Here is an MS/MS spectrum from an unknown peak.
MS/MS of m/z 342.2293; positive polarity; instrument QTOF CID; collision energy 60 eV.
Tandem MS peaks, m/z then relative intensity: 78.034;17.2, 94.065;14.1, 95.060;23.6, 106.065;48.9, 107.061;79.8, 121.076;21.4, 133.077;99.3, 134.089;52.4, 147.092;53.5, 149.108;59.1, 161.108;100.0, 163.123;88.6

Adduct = [M+H]+
Formula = C19H27N5O
Smiles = Cn1cc(C2OCCCC2NCc2ccc(N3CCCC3)nc2)cn1
